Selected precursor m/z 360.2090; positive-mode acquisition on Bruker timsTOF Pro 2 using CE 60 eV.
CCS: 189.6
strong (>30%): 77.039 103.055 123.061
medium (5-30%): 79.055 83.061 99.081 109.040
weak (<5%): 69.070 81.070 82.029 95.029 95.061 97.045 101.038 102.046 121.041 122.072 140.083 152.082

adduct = [M+H]+
neutral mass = 359.2009
formula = C20H26FN3O2
rdbe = 9
smiles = Cc1c(C(=O)N(C)C(C)c2ccccc2F)cnn1CC1CCOCC1
